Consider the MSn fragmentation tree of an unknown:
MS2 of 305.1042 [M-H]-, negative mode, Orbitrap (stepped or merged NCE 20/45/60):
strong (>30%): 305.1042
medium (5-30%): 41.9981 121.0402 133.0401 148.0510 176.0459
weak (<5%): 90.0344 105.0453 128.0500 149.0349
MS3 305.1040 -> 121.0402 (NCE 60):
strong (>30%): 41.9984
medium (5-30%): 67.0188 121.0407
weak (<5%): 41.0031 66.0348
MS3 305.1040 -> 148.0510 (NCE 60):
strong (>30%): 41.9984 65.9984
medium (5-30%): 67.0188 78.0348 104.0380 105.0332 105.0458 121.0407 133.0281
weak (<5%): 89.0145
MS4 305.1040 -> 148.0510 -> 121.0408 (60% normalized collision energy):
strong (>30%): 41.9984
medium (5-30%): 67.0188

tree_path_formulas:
C17H13N4O2- -(C11H8N2O)-> C6H5N2O-
C17H13N4O2- -(C10H7NO)-> C7H6N3O- -(CHN)-> C6H5N2O-
Question: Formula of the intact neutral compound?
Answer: C17H14N4O2
Question: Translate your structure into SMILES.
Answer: O=C(c1cncc2ccccc12)N1CCc2c(nc[nH]c2=O)C1
